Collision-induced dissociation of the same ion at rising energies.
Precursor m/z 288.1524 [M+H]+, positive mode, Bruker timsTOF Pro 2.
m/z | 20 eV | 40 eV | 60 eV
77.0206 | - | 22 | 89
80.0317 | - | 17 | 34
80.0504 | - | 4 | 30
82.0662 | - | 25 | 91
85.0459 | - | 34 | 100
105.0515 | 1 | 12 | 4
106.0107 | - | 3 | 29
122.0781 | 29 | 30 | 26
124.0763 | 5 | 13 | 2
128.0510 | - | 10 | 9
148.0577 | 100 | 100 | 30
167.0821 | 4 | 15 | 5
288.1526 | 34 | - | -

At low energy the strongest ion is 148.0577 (C6H8F2NO+), but at high energy 85.0459 (C5H6F+) outgrows it.
Molecular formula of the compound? C13H19F2N3O2. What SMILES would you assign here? Cc1noc(C)c1CCNC(=O)N1CCCC1C(F)F.
